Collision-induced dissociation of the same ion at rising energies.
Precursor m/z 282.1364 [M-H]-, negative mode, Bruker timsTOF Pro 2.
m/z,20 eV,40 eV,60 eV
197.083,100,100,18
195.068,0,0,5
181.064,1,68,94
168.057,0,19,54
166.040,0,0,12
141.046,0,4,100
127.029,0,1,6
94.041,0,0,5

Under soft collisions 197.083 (C11H9N4-) leads; under hard collisions 141.046 (C9H5N2-) leads.
1. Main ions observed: 197.083 C11H9N4-; 168.057 C10H6N3-; 166.040 C10H4N3-; 141.046 C9H5N2-
2. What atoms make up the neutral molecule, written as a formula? C15H17N5O
3. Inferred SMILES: CC(C)NC(=O)NCc1nc(-c2cccc(C#N)c2)c[nH]1
